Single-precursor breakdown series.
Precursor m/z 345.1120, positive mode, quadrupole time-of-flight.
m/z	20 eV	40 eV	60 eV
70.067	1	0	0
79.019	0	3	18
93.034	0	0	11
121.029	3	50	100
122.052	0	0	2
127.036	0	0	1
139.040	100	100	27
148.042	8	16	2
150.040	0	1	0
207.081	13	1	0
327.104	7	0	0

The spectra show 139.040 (C7H7O3+) as the strongest signal at low energy, with 121.029 (C7H5O2+) taking its place at high energy.
- Precursor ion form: [M+H]+
- Major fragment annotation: 207.081 C7H15N2O3S+; 148.042 C5H10NO2S+; 139.040 C7H7O3+; 121.029 C7H5O2+; 93.034 C6H5O+; 79.019 C5H3O+
- Which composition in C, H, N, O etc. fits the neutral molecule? C14H20N2O6S
- Can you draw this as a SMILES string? Cc1oc(CN(C)C(=O)C2CCCN2S(C)(=O)=O)cc1C(=O)O
